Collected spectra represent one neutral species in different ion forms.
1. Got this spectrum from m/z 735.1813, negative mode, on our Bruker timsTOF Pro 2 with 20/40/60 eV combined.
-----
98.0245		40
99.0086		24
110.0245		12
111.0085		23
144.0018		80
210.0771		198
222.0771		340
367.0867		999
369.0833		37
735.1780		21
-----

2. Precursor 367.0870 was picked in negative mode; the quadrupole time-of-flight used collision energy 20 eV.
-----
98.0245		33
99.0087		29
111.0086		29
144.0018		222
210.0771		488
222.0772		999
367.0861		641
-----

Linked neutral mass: 368.0943 from 735.1813 as [2M-H]-; 368.0943 from 367.0870 as [M-H]-
Suggest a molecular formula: C17H18ClFN2O4
Give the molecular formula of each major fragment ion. from the [M-H]- precursor, 222.0772 C11H12NO4-; 210.0771 C10H12NO4-; 144.0018 C6H4ClFN-; 98.0245 C4H4NO2-
Which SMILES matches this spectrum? O=C(O)CC1CC(NC(=O)C2CC(=O)N(c3ccc(Cl)c(F)c3)C2)C1
